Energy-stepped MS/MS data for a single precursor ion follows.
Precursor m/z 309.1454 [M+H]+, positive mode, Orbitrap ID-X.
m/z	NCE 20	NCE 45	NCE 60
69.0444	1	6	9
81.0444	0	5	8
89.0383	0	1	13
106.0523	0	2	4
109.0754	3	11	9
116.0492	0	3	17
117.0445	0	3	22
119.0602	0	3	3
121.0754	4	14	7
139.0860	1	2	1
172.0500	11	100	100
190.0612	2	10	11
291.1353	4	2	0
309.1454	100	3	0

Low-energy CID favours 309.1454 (C16H17N6O+), whereas high-energy CID favours 172.0500 (C9H6N3O+).
{"fragments": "172.0500 C9H6N3O+; 121.0754 C7H9N2+; 117.0445 C7H5N2+; 109.0754 C6H9N2+", "formula": "C16H16N6O", "smiles": "O=C(c1cnn(-c2ccccc2)n1)N1CC(Cn2ccnc2)C1"}
